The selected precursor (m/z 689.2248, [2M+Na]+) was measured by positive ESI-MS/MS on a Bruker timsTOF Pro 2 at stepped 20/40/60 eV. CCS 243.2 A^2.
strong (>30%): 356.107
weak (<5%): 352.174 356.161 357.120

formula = C18H17F2NO3
precursor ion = C36H34F4N2NaO6+
